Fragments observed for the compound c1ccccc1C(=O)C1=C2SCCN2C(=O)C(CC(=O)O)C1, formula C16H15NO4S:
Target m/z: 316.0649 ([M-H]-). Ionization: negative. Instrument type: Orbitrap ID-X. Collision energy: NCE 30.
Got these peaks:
| m/z | intensidade | atribuição |
| ---: | ---: | ---: |
| 256.0605 | 0.071 | C14H10NO4- |
| 212.0708 | 0.073 | C13H10NO2- |
| 144.0447 | 1.000 | C9H6NO- |
| 111.0081 | 0.081 | C5H3O3- |
| 99.0081 | 0.521 | C4H3O3- |
